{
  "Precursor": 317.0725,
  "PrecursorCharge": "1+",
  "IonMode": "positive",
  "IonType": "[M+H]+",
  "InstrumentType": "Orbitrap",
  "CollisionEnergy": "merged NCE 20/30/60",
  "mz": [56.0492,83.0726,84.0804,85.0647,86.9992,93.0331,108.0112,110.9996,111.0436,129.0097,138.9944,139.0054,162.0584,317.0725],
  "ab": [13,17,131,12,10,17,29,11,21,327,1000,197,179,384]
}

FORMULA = C13H17ClN2O3S
GROUPS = amide; sulfonamide; benzene ring; piperidine; aryl chloride
SMILES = CS(=O)(=O)N1CCCC(NC(=O)c2cccc(Cl)c2)C1
